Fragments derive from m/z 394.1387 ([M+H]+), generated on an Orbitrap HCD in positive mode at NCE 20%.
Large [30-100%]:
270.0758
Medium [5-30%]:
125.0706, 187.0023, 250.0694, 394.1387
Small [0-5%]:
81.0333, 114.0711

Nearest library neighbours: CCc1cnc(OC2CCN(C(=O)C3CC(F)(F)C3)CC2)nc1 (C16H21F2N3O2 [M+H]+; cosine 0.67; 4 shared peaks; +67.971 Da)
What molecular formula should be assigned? C19H21F2N3O2S
Parent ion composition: C19H22F2N3O2S+
Peak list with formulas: 270.0758 C13H14F2NOS+; 250.0694 C13H13FNOS+; 187.0023 C8H5F2OS+; 125.0706 C6H9N2O+
Q: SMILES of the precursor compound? C1CCN(C(=O)c2ccccc2SC(F)F)CC1Oc1cc(C)nc(C)n1
